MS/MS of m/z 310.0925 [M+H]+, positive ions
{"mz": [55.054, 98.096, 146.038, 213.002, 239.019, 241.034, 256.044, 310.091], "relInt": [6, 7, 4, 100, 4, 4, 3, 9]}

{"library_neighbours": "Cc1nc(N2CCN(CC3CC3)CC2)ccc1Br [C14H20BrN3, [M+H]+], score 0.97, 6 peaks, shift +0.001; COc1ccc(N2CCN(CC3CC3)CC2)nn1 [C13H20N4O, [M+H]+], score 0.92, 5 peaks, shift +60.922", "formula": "C15H19NO2S2", "groups": "sulfonamide; benzene ring; thiophene", "smiles": "Cc1cc(C)c(C)c(S(=O)(=O)NCc2cccs2)c1C", "name": "[(2,3,5,6-tetramethylphenyl)sulfonyl](2-thienylmethyl)amine", "instrument": "Orbitrap ID-X", "collision_energy": "30% (normalized)"}
